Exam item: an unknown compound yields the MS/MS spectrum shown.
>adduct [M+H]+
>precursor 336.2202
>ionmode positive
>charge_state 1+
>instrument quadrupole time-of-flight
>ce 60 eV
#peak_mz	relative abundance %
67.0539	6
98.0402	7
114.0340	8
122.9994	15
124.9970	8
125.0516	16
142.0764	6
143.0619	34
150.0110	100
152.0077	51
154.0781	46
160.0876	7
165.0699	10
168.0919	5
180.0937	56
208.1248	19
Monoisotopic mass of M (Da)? 335.2121. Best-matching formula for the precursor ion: C17H27FN5O+. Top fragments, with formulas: 208.1248 C11H15FN3+, 180.0937 C9H11FN3+, 168.0919 C8H11FN3+, 154.0781 C7H9FN3+, 142.0764 C6H9FN3+, 125.0516 C6H6FN2+, 67.0539 C5H7+. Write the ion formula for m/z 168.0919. C8H11FN3+. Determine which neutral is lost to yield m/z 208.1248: C6H12N2O. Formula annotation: C17H26FN5O. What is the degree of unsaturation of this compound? 7. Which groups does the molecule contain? amide; tertiary amine; piperidine; piperazine; pyrimidine; aryl fluoride. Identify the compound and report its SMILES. CCc1ncnc(N2CCCC(C(=O)N3CCN(C)CC3)C2)c1F.
